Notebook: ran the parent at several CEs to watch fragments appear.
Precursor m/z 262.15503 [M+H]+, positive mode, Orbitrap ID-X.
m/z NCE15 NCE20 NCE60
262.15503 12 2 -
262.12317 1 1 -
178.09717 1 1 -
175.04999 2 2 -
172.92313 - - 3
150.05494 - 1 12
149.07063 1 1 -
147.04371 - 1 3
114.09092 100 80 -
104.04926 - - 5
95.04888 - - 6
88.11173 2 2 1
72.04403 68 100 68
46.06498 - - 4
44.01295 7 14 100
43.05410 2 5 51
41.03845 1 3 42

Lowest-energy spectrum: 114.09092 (C6H12NO+) on top. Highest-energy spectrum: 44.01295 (CH2NO+) on top.
Fragments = 114.09092 C6H12NO+; 72.04403 C3H6NO+; 44.01295 CH2NO+; 43.05410 C3H7+; 41.03845 C3H5+
Formula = C14H19N3O2
Smiles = CCN(C(=O)NCc1noc2ccccc12)C(C)C
